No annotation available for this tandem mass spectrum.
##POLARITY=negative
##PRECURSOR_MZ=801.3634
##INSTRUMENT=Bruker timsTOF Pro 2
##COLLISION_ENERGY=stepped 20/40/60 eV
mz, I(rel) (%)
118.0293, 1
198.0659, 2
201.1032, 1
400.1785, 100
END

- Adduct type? [2M-H]-
- Any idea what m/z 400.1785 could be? C23H22N5O2-
- What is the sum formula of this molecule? C23H23N5O2
- What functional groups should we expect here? amide, benzene ring, imidazole
- Identify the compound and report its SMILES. c1cccc(-c2nc(C(C)(C)C)no2)c1C(=O)Nc1cccc(-c2nccn2C)c1
